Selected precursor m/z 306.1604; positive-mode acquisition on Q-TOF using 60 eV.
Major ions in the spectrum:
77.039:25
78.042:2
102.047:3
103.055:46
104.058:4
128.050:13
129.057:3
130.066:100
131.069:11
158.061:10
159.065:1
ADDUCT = [M+H]+
FORMULA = C19H19N3O
GROUPS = amide; benzene ring; pyridine; indole; pyrrolidine
SMILES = Cn1ccc2c(C(=O)N3CCCC3c3ccccn3)cccc21
